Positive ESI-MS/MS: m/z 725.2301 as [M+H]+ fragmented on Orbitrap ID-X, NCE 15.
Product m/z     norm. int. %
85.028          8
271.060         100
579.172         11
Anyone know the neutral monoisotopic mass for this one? 724.2215
Candidate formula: C33H40O18
Precursor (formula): C33H41O18+
Identify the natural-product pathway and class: Shikimates and Phenylpropanoids > Flavonoids
Inferred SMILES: CC1OC(OCC2OC(Oc3cc(O)c4c(=O)cc(-c5ccc(O)cc5)oc4c3)C(OC3OC(C)C(O)C(O)C3O)C(O)C2O)C(O)C(O)C1O
Q: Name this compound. Ligustroflavone
Taxonomic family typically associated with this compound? Oleaceae
